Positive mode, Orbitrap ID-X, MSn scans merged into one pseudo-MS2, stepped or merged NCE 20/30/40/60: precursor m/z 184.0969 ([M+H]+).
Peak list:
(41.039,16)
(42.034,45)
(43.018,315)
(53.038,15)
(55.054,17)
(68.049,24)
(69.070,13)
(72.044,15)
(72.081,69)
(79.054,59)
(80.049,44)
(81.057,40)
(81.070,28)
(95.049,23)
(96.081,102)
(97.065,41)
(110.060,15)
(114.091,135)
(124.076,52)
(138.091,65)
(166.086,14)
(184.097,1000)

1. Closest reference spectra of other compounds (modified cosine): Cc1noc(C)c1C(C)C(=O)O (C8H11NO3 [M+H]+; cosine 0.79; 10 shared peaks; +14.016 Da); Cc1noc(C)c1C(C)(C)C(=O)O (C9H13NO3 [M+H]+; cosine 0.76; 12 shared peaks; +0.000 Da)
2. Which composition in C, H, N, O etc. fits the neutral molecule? C9H13NO3
3. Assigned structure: CCC(C(=O)O)c1c(C)noc1C
